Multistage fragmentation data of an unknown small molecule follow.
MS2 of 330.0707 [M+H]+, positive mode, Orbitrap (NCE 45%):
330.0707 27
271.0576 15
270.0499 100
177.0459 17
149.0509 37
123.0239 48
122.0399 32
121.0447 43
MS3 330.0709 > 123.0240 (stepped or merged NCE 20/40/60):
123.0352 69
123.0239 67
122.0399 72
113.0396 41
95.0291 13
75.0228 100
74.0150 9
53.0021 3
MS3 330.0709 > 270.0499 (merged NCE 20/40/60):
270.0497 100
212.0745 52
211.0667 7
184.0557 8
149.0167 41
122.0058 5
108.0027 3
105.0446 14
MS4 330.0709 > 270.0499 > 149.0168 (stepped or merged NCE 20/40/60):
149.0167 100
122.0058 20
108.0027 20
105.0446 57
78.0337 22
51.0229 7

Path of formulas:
C16H13FN3O2S+ -(C2H4O2)-> C14H9FN3S+
Formula: C16H12FN3O2S
Smiles: O=C(O)CSc1nnc(-c2ccc(F)cc2)n1-c1ccccc1
